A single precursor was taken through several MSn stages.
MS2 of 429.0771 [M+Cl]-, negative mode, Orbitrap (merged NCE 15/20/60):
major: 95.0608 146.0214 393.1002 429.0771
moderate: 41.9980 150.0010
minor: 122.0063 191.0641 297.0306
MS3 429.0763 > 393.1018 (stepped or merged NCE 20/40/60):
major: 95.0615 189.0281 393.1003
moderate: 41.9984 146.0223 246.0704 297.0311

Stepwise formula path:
C18H17ClF3N4OS- -(ClH)-> C18H16F3N4OS-
Based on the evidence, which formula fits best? C18H17F3N4OS. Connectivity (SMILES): Cc1cc(C)n(C(CNC(=O)c2ccc(C(F)(F)F)nc2)c2ccsc2)n1.
